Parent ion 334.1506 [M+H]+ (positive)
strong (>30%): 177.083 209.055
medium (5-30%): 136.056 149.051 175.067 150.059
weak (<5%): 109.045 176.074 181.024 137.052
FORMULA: C16H20FN5S
DIAGNOSTIC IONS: 109.045 = fluorobenzyl
GROUPS: thioether; benzene ring; imidazole; aryl fluoride
SMILES: CCn1c(CSc2nncn2C(C)(C)C)nc2c(F)cccc21
INSTRUMENT: Bruker timsTOF Pro 2
COLLISION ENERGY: 40 eV
CCS: 175.5
